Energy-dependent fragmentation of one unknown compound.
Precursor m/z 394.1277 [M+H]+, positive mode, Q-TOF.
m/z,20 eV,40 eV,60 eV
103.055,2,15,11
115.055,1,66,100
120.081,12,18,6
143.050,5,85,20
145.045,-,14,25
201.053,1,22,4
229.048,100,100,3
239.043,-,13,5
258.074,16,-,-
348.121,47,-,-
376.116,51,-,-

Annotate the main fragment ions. 376.116 C20H17F3NO3+, 348.121 C19H17F3NO2+, 258.074 C12H11F3NO2+, 229.048 C11H8F3O2+, 201.053 C10H8F3O+, 145.045 C7H7F2O+, 143.050 C10H7O+, 120.081 C8H10N+
Top-ranked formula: C20H18F3NO4
SMILES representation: O=C(O)C(CNC(=O)C1CC1c1ccccc1OC(F)(F)F)c1ccccc1
Give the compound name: 2-phenyl-3-({2-[2-(trifluoromethoxy)phenyl]cyclopropyl}formamido)propanoic acid
